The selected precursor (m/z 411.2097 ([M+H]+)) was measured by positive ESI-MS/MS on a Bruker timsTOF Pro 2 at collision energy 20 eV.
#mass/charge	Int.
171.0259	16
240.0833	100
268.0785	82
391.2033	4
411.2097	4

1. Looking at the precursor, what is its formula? C21H29F2N2O4+
2. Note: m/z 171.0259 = C8H5F2O2+
3. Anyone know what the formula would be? C21H28F2N2O4
4. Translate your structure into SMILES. O=C(C1CCCN1C(=O)c1ccccc1OC(F)F)N1CCC(CCCO)CC1
